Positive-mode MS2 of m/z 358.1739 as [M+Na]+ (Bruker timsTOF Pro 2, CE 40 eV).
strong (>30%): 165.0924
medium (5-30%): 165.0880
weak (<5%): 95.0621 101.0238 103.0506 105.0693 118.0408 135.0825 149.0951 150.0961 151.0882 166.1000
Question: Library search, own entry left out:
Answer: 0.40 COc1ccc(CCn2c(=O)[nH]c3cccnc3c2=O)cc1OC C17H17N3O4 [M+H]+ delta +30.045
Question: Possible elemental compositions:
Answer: C17H25N3O4 (+0.5 ppm), C18H26FN3S (+4.6 ppm), C17H26ClN5 (-8.9 ppm); 27 CHNOPSFCl formulas within 10 ppm
Question: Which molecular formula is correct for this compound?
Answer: C17H25N3O4
Question: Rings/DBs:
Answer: 7
Question: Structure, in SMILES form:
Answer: CCN1CCN(C(=O)NC(C)c2ccc(OC)cc2OC)CC1=O
Question: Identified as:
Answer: N-[(1R)-1-(2,4-dimethoxyphenyl)ethyl]-4-ethyl-3-oxopiperazine-1-carboxamide
